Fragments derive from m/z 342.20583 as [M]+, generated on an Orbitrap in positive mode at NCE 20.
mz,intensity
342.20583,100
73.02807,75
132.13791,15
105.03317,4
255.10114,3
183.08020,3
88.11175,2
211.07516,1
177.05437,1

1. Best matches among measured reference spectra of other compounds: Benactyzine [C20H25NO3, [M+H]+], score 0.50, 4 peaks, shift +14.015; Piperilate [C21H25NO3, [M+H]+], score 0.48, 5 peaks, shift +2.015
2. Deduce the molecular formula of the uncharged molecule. C21H28NO3+
3. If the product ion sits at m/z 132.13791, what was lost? C14H10O2
4. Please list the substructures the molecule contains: ester; alcohol; quaternary ammonium; benzene ring
5. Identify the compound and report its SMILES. CC[N+](C)(CC)CCOC(=O)C(O)(c1ccccc1)c1ccccc1
6. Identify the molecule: Methylbenactyzium
